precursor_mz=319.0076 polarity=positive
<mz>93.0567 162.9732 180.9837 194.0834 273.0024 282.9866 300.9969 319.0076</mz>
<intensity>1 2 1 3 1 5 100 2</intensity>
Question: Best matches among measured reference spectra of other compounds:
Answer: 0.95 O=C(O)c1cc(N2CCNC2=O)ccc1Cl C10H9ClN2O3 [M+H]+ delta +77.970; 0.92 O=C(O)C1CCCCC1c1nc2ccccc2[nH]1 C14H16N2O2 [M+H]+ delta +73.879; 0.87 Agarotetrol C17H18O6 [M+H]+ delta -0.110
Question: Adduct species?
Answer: [M+H]+
Question: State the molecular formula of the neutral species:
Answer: C14H11BrN2O2
Question: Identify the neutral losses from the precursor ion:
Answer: H2O (water) to 300.9969; H4O2 (two waters) to 282.9866
Question: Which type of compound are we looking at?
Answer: Indoles and derivatives / Indolines
Question: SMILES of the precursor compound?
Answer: O=C1Nc2ccc(Br)cc2C1(O)Cc1ccccn1
Question: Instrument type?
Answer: Orbitrap ID-X
Question: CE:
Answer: NCE 30%
